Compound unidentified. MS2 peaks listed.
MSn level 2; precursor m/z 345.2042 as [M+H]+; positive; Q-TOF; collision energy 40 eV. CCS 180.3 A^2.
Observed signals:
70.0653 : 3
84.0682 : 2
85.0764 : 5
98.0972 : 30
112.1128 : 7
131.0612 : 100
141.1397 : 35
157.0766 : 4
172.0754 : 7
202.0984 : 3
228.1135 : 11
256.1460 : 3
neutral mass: 344.1961
precursor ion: C17H25N6O2+
fragments: 141.1397 C8H17N2+; 131.0612 C8H7N2+; 98.0972 C6H12N+
formula: C17H24N6O2
rdbe: 9
groups: amide; alcohol; tertiary amine; benzene ring; piperazine
smiles: c1cc(-n2cnnn2)ccc1CC(=O)N1CCN(CC(C)(C)O)CC1
name: 1-[4-(2-hydroxy-2-methylpropyl)piperazin-1-yl]-2-[4-(1H-1,2,3,4-tetrazol-1-yl)phenyl]ethan-1-one
